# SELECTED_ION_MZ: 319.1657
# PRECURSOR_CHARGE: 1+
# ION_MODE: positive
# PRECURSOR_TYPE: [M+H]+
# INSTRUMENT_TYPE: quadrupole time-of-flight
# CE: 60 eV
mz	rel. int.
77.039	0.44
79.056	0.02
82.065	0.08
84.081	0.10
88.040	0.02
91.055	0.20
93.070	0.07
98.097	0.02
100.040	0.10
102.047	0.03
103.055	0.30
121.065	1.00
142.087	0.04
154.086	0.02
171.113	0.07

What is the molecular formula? C17H22N2O4. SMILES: Cc1ccc(CC(=O)N2CCC(CN3CCOC3=O)C2)cc1O.
